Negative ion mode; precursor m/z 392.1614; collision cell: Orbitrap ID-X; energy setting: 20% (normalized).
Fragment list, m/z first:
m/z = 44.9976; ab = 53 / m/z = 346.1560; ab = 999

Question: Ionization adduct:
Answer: [M+HCOO]-
Question: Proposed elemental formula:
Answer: C21H21N3O2
Question: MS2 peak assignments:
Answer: 346.1560 C21H20N3O2-
Question: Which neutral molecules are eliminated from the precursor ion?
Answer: CH2O2 (formic acid from the adduct) to 346.1560
Question: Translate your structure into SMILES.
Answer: CC(=O)Nc1cc(C(=O)NC(C)c2ccccc2)c2ccc(C)nc2c1
Question: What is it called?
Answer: 7-ACETAMIDO-2-METHYL-N-(1-PHENYLETHYL)QUINOLINE-5-CARBOXAMIDE
